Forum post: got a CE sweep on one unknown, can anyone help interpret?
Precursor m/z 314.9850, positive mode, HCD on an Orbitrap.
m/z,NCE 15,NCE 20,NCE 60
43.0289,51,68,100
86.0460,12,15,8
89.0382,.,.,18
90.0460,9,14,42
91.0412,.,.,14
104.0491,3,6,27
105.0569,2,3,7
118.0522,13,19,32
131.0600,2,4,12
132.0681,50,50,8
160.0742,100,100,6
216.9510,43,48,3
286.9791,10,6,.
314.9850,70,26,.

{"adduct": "[M+H]+", "fragments": "104.0491 C7H6N+, 89.0382 C7H5+, 86.0460 CH4N5+", "formula": "C8H7IN6", "name": "N-(5-amino-1H-tetraazol-1-yl)-N-(3-iodobenzylidene)amine", "smiles": "n1nnn(N=Cc2cccc(I)c2)c1N"}
